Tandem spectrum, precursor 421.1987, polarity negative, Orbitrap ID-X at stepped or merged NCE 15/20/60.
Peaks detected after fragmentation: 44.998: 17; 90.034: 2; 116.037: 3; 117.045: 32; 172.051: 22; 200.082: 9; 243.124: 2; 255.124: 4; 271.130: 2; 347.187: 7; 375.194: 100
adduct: [M+HCOO]-
formula: C21H24N6O
rdbe: 13
groups: amide; tertiary amine; benzene ring; pyrrolidine
smiles: O=C(NCC1CCN(CCc2ccccc2)C1)c1ccc(-n2cnnn2)cc1
